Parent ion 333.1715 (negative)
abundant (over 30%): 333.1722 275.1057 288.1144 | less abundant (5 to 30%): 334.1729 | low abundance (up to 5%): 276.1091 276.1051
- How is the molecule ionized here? [M-H]-
- What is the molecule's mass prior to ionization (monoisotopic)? 334.1794
- Candidate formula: C20H22N4O
- Rings/DBs: 12
- 2D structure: CN(C)CC(NC(=O)c1ccc(-n2cccn2)cc1)c1ccccc1
- Instrument: Bruker timsTOF Pro 2
- CE: 20 eV
- CCS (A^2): 191.9
